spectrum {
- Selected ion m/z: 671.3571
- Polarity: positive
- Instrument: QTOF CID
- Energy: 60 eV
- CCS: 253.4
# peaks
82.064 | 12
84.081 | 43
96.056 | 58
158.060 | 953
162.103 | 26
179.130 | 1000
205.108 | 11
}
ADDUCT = [2M+H]+
FORMULA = C19H21N5O
FRAGMENTS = 179.130 C9H15N4+, 158.060 C10H8NO+, 96.056 C4H6N3+
SMILES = Cc1[nH]c2ccccc2c1C(=O)N1CCC(Nc2cccnn2)CC1
